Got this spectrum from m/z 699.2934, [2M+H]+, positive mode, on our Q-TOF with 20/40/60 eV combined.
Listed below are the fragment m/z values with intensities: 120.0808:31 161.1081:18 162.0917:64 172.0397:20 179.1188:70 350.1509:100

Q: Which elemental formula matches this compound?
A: C20H19N3O3
Q: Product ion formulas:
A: 350.1509 C20H20N3O3+, 179.1188 C10H15N2O+, 162.0917 C10H12NO+
Q: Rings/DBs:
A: 13
Q: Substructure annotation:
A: amide, benzene ring, pyridine
Q: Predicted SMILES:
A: CC(=O)NCC(NC(=O)c1c[nH]c(=O)c2ccccc12)c1ccccc1
Q: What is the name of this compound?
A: N-{2-[(1-oxo-1,2-dihydroisoquinolin-4-yl)formamido]-2-phenylethyl}acetamide
